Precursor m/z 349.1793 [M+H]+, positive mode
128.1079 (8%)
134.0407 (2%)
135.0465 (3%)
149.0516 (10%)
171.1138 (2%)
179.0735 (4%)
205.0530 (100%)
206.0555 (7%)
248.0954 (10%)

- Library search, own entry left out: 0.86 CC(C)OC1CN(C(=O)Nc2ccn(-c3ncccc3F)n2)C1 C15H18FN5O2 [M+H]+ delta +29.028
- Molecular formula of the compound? C16H21FN6O2
- Which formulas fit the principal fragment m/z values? 248.0954 C11H11FN5O+; 205.0530 C9H6FN4O+; 179.0735 C8H8FN4+; 128.1079 C7H14NO+
- Neutral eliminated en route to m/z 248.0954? C5H11NO
- What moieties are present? tertiary amine; urea; pyridine; morpholine; pyrazole; aryl fluoride
- 2D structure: CC1CN(CCNC(=O)Nc2ccn(-c3ncccc3F)n2)CCO1
- Record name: 3-[1-(3-fluoropyridin-2-yl)-1H-pyrazol-3-yl]-1-[2-(2-methylmorpholin-4-yl)ethyl]urea
- MS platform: Bruker timsTOF Pro 2
- Collision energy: 40 eV
- Collision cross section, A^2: 182.4
